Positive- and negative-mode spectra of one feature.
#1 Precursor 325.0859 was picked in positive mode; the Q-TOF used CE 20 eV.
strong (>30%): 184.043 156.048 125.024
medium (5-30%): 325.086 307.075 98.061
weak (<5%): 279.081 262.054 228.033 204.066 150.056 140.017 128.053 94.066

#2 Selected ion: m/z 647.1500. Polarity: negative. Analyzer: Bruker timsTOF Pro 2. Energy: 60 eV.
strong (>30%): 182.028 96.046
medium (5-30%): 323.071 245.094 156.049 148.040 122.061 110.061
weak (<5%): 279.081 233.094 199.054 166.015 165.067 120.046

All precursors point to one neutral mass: 324.0786 from 325.0859 as [M+H]+, 324.0786 from 647.1500 as [2M-H]-.
FORMULA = C14H16N2O5S
FRAGMENTS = from the [M+H]+ precursor, 307.075 C14H15N2O4S+; 184.043 C8H10NO2S+; 156.048 C7H10NOS+; 125.024 C6H5O3+; 98.061 C5H8NO+
SMILES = CC12CCC(=O)N1C(C(=O)NCc1ccc(C(=O)O)o1)CS2
